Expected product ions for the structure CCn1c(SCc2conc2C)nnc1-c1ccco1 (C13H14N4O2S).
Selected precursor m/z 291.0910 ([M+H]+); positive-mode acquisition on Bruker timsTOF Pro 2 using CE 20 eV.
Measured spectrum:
m/z (Th)  Intensity
===================
96.0450   13
167.0515  5
168.0231  3
178.0437  4
194.0391  3
195.0465  17
196.0543  100
291.0916  63
CCS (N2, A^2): 165.4
